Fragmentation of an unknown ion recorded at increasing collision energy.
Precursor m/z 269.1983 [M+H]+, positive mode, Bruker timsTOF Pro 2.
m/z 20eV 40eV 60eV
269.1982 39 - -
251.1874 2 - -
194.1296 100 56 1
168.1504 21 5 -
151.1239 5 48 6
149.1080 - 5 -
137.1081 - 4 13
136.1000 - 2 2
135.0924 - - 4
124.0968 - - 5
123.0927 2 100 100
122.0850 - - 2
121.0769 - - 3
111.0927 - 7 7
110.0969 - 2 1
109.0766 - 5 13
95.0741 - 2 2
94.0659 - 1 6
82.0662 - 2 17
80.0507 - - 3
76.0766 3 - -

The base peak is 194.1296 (C10H16N3O+) when the collision energy is low and 123.0927 (C7H11N2+) when it is high.
Composition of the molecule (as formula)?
C13H24N4O2
Elucidated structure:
Cc1nn(C)c(C)c1CCCNC(=O)NCC(C)O
